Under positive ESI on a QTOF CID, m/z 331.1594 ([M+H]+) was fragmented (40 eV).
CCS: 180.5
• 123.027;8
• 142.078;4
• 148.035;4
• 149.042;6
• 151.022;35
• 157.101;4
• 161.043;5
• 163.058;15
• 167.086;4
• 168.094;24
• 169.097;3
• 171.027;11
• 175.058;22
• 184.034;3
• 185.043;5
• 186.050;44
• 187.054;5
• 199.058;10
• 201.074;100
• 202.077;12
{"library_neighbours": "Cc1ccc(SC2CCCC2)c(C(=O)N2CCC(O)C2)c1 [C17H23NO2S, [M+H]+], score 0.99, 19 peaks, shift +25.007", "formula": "C17H22N4OS", "precursor_ion": "C17H23N4OS+", "groups": "amide; thioether; benzene ring", "smiles": "Cc1ccc(SC2CCCC2)c(C(=O)NCc2ncnn2C)c1"}
